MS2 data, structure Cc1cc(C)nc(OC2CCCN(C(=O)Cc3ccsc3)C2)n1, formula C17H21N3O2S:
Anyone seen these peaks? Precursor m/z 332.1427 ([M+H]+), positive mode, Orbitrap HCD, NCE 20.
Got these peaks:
84.0804=0.17 "C5H10N+" / 125.0705=0.06 "C6H9N2O+" / 208.0790=1.00 "C11H14NOS+"
